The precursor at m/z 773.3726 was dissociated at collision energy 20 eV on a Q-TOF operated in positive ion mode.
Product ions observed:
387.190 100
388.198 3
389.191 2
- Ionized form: [2M+H]+
- MolecularFormula: C19H25F3N2O3
- Ring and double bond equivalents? 7
